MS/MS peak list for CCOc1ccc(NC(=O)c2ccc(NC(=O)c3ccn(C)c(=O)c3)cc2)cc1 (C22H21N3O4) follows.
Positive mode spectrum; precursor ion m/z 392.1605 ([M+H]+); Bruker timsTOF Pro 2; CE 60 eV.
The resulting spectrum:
Tall (above 30% of base peak): 80.050 [C5H6N+] 93.034 [C6H5O+] 108.045 [C6H6NO+] 121.029 [C7H5O2+] 136.040 [C7H6NO2+] | Medium (5-30%): 78.035 [C5H4N+] 92.050 [C6H6N+] 120.045 [C7H6NO+]
Ion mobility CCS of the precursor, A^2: 204.5
